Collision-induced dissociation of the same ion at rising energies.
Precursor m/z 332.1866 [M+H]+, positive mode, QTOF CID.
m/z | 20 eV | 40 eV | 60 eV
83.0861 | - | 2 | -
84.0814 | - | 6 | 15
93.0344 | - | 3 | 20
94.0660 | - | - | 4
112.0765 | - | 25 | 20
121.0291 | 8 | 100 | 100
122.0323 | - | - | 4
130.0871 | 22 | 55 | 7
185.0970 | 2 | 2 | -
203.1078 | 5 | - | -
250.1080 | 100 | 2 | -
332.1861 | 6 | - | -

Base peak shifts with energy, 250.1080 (C13H16NO4+) first, then 121.0291 (C7H5O2+) at the top of the ramp.
fragments: 250.1080 C13H16NO4+; 130.0871 C6H12NO2+; 121.0291 C7H5O2+; 112.0765 C6H10NO+; 93.0344 C6H5O+; 84.0814 C5H10N+
formula: C19H25NO4
smiles: O=C(O)C1CCN(C(=O)c2ccccc2OC2CCCCC2)CC1
